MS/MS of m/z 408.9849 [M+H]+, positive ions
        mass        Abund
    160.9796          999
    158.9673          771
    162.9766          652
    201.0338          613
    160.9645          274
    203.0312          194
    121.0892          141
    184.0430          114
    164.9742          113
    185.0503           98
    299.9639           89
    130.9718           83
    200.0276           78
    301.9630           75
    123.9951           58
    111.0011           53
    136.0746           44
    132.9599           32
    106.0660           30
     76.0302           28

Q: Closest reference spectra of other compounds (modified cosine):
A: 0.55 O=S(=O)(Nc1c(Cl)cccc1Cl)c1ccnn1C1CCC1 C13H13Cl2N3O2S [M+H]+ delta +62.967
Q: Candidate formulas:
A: C11H15Cl2O10P (-0.9 ppm), C14H14Cl2N2O4S2 (+1.0 ppm), C12H19Cl2O5PS2 (-3.0 ppm); 256 CHNOPSFCl formulas within 10 ppm
Q: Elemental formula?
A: C14H14Cl2N2O4S2
Q: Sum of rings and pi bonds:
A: 8
Q: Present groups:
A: aniline nitrogen, sulfonamide, benzene ring, aryl chloride
Q: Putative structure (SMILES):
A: CN(C)S(=O)(=O)c1cccc(S(=O)(=O)Nc2cc(Cl)ccc2Cl)c1
Q: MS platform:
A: Bruker timsTOF Pro 2
Q: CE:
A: 40 eV
Q: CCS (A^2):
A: 176.9
